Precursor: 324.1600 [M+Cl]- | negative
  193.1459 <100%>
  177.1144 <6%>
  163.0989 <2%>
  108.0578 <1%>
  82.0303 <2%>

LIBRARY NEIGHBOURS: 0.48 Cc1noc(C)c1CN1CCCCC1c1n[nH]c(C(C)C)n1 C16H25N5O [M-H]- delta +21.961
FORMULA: C15H23N5O
PRECURSOR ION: C15H23ClN5O-
FRAGMENTS: 193.1459 C10H17N4-, 177.1144 C9H13N4-
SMILES: Cc1oncc1CN1CCCCC1c1n[nH]c(C(C)C)n1
INSTRUMENT: Bruker timsTOF Pro 2
COLLISION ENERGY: stepped 20/40/60 eV
CCS: 181.6
